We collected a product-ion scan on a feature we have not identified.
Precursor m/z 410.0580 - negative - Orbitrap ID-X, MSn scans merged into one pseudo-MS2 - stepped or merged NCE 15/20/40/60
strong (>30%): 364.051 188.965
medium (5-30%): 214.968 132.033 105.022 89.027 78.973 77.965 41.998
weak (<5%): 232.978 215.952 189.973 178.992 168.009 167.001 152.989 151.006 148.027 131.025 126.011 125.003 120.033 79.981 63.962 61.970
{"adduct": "[M+HCOO]-", "neutral_mass": "365.0601", "fragments": "364.051 C16H15ClN3O3S-; 77.965 NO2S-; 41.998 CNO-", "diagnostic_ions": "41.998 = cyanate", "formula": "C16H16ClN3O3S", "name": "Indapamide", "smiles": "CC1Cc2ccccc2N1NC(=O)c1ccc(Cl)c(S(N)(=O)=O)c1"}
